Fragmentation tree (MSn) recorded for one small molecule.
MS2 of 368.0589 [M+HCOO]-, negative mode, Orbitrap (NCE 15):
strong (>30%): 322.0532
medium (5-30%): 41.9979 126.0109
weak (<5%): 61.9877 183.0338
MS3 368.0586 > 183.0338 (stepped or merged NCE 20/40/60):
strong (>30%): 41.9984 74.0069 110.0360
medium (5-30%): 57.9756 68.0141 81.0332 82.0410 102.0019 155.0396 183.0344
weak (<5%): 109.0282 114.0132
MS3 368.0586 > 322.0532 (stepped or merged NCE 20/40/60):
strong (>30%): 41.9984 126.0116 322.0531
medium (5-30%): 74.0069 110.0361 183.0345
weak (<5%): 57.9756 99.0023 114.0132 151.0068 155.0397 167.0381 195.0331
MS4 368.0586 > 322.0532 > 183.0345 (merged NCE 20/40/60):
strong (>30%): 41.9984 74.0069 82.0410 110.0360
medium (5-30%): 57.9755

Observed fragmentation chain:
C14H15ClN5O3S- -(C6H7N3O2S)-> C8H8ClN2O-
C14H15ClN5O3S- -(CH2O2)-> C13H13ClN5OS- -(C7H6ClN)-> C6H7N4OS-
Q: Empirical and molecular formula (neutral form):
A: C13H14ClN5OS
Q: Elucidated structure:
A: Cc1nnc(N2CC(NC(=O)Nc3cccc(Cl)c3)C2)s1
